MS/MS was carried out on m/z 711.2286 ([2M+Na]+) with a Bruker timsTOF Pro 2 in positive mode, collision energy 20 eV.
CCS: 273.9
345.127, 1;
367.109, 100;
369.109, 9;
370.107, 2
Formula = C18H20N2O3S
